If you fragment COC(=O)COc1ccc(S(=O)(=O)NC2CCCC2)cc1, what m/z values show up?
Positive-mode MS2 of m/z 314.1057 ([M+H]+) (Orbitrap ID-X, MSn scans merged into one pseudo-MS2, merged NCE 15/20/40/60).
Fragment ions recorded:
large (> 30 %) at m/z 79.054 [C6H7+] / 107.049 [C7H7O+] / 246.043 [C9H12NO5S+] / 229.017 [C9H9O5S+] / 186.022 [C7H8NO3S+] / 75.023 [C6H3+].
medium (5–30 %) at m/z 135.044 [C8H7O2+] / 77.038 [C6H5+] / 181.049 / 184.017 / 95.049 [C6H7O+].
